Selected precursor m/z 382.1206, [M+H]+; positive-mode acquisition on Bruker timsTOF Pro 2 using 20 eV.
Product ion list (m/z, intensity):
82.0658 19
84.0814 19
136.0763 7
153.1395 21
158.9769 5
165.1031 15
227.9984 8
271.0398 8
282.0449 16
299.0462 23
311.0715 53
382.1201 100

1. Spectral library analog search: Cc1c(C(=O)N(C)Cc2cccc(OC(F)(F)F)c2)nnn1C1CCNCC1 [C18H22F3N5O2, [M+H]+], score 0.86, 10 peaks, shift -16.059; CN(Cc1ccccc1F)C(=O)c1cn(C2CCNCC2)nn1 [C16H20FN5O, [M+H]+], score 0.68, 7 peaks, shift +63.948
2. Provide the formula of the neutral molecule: C17H21Cl2N5O
3. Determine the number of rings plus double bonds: 9
4. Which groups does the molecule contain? amide; secondary amine; benzene ring; piperidine; aryl chloride
5. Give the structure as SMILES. Cc1c(C(=O)N(C)Cc2ccc(Cl)c(Cl)c2)nnn1C1CCNCC1
6. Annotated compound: N-[(3,4-dichlorophenyl)methyl]-N,5-dimethyl-1-(piperidin-4-yl)-1H-1,2,3-triazole-4-carboxamide
